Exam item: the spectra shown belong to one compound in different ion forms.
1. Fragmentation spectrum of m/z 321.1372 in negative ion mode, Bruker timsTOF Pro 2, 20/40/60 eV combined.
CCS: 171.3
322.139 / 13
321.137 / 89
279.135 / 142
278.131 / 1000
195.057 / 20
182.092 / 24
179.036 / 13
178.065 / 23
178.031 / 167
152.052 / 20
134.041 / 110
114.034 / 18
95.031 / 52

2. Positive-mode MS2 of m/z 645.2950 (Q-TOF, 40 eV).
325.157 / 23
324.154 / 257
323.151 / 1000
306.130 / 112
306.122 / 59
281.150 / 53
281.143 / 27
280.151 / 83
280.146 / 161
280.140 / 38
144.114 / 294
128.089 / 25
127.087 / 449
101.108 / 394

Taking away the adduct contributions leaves 322.1445 from 321.1372 as [M-H]-; 322.1439 from 645.2950 as [2M+H]+.
{"formula": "C15H19FN4O3", "fragments": "from the [M-H]- precursor, 278.131 C14H17FN3O2-, 178.031 C9H5FNO2-, 134.041 C8H5FN-, 95.031 C6H4F-", "smiles": "NC(=O)N1CCCN(C(=O)CNC(=O)c2cccc(F)c2)CC1"}
